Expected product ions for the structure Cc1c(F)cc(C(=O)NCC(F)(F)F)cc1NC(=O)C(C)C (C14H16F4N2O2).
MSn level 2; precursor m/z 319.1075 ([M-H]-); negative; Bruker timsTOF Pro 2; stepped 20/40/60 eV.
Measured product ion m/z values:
TALL [over 30%]: [319.1089 [C14H15F4N2O2-]]
MEDIUM [5 to 30%]: [124.0573 [C7H7FN-]; 133.0461; 177.0467 [C9H6FN2O-]; 189.0469 [C10H6FN2O-]; 194.0981; 209.0527 [C10H7F2N2O-]; 229.0590 [C10H8F3N2O-]; 249.0651 [C13H8F3N2-]; 259.0887 [C14H12FN2O2-]; 279.0949 [C14H13F2N2O2-]; 299.1012 [C14H14F3N2O2-]]
CCS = 167.8
